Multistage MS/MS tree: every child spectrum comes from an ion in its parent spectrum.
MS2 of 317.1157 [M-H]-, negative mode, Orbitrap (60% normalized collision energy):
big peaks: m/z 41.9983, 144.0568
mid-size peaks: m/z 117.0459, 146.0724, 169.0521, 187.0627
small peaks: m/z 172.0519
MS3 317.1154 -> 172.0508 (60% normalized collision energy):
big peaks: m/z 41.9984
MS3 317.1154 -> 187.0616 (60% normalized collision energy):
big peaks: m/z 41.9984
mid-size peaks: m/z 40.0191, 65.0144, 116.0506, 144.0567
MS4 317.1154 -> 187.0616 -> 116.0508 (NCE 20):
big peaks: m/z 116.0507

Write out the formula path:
C17H13N6O- -(C8H7N3)-> C9H6N3O-
C17H13N6O- -(C8H6N2)-> C9H7N4O- -(CHN3O)-> C8H6N-
formula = C17H14N6O
smiles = c1cccc2[nH]c(CNC(=O)c3cc(-c4ccncc4)n[nH]3)nc12
